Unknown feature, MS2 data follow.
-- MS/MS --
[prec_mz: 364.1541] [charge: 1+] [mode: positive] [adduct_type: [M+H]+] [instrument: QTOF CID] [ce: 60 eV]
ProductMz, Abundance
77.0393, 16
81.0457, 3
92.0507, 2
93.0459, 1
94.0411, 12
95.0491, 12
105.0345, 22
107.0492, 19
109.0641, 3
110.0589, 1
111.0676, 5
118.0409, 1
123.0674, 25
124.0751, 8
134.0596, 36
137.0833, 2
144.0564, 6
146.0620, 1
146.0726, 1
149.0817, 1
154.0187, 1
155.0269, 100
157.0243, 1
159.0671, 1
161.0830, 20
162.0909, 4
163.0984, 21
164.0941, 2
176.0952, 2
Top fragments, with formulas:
163.0984 C8H11N4+; 161.0830 C8H9N4+; 155.0269 C8H8ClO+; 134.0596 C8H8NO+; 123.0674 C5H7N4+; 107.0492 C7H7O+; 105.0345 C7H5O+; 77.0393 C6H5+
Which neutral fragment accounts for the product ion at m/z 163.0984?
C9H12ClNO2
Formula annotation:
C17H22ClN5O2
Report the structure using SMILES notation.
COc1ccc(CNC2CN(c3ccnc(N)n3)CC2OC)cc1Cl
Common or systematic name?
rac-4-[(3S,4R)-3-{[(3-chloro-4-methoxyphenyl)methyl]amino}-4-methoxypyrrolidin-1-yl]pyrimidin-2-amine
